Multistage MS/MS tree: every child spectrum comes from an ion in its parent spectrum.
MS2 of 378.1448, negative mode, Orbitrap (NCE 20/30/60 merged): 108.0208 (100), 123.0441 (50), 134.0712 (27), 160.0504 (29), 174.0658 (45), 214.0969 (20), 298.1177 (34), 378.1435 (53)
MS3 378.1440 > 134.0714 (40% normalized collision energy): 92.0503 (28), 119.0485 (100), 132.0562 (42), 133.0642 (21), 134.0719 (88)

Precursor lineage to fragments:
C21H20N3O4- -(C14H12O4)-> C7H8N3-
{"adduct": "[M-H]-", "formula": "C21H21N3O4", "smiles": "COc1ccccc1OCC(=O)Nc1c(C#N)c(C)c(C)n1Cc1ccco1"}
